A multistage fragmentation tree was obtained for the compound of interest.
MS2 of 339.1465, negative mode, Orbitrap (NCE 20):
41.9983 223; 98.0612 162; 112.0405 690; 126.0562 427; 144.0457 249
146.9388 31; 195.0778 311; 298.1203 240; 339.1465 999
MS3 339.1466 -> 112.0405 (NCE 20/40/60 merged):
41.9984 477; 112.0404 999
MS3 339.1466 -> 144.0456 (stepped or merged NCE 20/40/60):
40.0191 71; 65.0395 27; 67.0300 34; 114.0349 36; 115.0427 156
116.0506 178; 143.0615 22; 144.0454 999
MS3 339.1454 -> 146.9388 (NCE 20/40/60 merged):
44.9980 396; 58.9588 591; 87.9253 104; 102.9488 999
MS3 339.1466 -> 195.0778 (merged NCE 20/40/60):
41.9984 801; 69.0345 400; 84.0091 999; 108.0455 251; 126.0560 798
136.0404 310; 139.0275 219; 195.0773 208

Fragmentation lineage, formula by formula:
C18H19N4O3- -(C9H13N3O2)-> C9H6NO-
C18H19N4O3- -(C9H8N2)-> C9H11N2O3-
ADDUCT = [M-H]-
FORMULA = C18H20N4O3
SMILES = Cc1noc(C)c1CC(=O)NCC(O)c1ccc(-n2cccn2)cc1
